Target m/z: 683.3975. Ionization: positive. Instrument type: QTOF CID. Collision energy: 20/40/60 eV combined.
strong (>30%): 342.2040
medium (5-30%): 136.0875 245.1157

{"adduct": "[2M+H]+", "formula": "C17H23N7O", "smiles": "CC1=CCCN(C(=O)Nc2cnn(Cc3nnc4n3CCCC4)c2)C1"}
